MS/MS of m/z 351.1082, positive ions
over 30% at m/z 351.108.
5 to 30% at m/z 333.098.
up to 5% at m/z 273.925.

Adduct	[M+H]+
Formula	C18H14N4O4
Fragments	333.098 C18H13N4O3+
Name	Bisanilinopyrimidine, 3q
Smiles	O=C(O)c1cccc(Nc2nccc(Nc3ccccc3C(=O)O)n2)c1
Instrument	Orbitrap ID-X
Collision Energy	NCE 20
